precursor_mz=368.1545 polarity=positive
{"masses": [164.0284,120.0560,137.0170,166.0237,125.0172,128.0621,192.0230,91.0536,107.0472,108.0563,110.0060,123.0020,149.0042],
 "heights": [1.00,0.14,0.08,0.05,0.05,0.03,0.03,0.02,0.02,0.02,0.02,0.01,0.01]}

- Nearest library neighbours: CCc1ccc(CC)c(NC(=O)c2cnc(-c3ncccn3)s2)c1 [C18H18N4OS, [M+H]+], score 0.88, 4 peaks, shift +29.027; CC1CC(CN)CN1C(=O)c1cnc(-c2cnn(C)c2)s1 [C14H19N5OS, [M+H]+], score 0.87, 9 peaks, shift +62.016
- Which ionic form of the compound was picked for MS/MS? [M+H]+
- Computed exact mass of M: 367.1467
- Candidate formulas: C19H27ClNO2P (+1.2 ppm), C19H21N5OS (+1.5 ppm), C11H25F4N5S2 (-4.2 ppm); 75 CHNOPSFCl formulas within 10 ppm
- Molecular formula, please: C19H21N5OS
- Enter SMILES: Cn1cc(-c2ncc(C(=O)N3CC(CN)C(c4ccccc4)C3)s2)cn1
- Instrument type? Bruker timsTOF Pro 2
- Which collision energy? 60 eV
- Collision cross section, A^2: 197.3
